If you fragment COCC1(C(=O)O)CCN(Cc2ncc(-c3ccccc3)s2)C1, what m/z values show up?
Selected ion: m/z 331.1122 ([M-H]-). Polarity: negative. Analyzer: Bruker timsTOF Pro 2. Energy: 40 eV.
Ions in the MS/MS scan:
strong (>30%): 160.0232
medium (5-30%): 116.0487 162.0379 174.0378 255.0925 106.0649
weak (<5%): 161.0420
Collision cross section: 254.7
